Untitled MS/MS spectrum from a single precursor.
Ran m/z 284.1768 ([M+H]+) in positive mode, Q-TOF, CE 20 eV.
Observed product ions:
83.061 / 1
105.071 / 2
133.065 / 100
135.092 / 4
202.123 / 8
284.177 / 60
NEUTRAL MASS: 283.1685
PRECURSOR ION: C17H22N3O+
FRAGMENTS: 202.123 C13H16NO+; 135.092 C8H11N2+; 133.065 C9H9O+
FORMULA: C17H21N3O
RDBE: 9
GROUPS: amide; benzene ring; pyrrolidine; pyrazole
SMILES: Cc1cc(C)cc(C(=O)N2CCCC2c2ccnn2C)c1
